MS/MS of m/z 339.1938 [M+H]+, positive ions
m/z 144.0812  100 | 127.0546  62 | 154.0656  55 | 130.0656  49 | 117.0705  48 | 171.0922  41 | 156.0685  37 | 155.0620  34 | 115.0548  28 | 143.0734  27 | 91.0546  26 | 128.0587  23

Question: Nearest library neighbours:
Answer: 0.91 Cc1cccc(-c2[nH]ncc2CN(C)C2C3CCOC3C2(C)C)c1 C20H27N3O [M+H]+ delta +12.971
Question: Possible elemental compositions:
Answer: C17H27ClN4O (-2.4 ppm), C18H22N6O (+3.0 ppm), C13H28FN4O3P (-5.3 ppm), C17H29F3OS (-7.7 ppm); 34 CHNOPSFCl formulas within 10 ppm
Question: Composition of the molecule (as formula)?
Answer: C18H22N6O
Question: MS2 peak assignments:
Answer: 171.0922 C11H11N2+; 156.0685 C10H8N2+; 154.0656 C11H8N+
Question: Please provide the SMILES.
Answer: Cc1cccc(-c2[nH]ncc2CN2CCC(O)(Cn3ccnn3)C2)c1
Question: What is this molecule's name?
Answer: 1-{[5-(3-methylphenyl)-1H-pyrazol-4-yl]methyl}-3-[(1H-1,2,3-triazol-1-yl)methyl]pyrrolidin-3-ol
Question: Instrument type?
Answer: Bruker timsTOF Pro 2
Question: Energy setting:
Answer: 60 eV
Question: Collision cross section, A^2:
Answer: 179.2
